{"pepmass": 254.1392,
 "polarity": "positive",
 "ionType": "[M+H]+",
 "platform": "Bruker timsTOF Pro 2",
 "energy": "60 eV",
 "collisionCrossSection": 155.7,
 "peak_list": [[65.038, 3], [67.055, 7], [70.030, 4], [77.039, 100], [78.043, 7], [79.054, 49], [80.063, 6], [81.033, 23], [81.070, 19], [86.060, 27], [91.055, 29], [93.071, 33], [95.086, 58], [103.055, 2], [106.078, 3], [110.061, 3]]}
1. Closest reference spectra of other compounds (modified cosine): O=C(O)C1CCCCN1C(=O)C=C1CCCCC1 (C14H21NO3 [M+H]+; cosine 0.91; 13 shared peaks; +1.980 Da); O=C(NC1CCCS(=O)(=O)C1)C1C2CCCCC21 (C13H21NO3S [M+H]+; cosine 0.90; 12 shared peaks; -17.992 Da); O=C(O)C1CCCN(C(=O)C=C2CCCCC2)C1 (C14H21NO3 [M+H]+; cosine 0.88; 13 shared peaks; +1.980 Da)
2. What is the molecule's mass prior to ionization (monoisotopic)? 253.1314
3. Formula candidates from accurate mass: C13H19NO4 (+2.0 ppm), C11H24FNS2 (-5.9 ppm), C7H20N5O3P (+6.1 ppm); 9 CHNOPSFCl formulas within 10 ppm
4. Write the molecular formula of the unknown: C13H19NO4
5. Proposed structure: O=C(O)C1CN(C(=O)C2C3CCCCC32)CCO1
6. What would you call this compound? 4-{bicyclo[4.1.0]heptane-7-carbonyl}morpholine-2-carboxylic acid
